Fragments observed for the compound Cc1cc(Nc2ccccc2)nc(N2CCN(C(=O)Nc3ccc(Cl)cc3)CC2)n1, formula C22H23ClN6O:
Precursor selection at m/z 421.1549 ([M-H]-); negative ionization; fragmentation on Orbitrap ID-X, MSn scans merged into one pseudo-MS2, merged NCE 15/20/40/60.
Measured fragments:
major, >30%: 268.157 [C15H18N5-] | moderate, 5-30%: 213.115 [C12H13N4-],55.030 [C2H3N2-],67.030 [C3H3N2-] | minor, <5%: 211.099 [C12H11N4-],199.098 [C11H11N4-],117.046 [C7H5N2-],106.041 [C5H4N3-],225.115 [C13H13N4-],157.077 [C10H9N2-],223.099 [C13H11N4-],92.051 [C6H6N-]
